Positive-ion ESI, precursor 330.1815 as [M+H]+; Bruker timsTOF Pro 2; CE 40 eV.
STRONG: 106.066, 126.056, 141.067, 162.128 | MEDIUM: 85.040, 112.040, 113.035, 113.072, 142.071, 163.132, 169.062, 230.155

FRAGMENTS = 230.155 C15H20NO+; 169.062 C7H9N2O3+; 162.128 C11H16N+; 141.067 C6H9N2O2+; 126.056 C6H8NO2+; 113.035 C4H5N2O2+; 112.040 C5H6NO2+; 106.066 C7H8N+
FORMULA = C18H23N3O3
SMILES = O=C1CNC(=O)N1CCCC(=O)N1CCCCCc2ccccc21
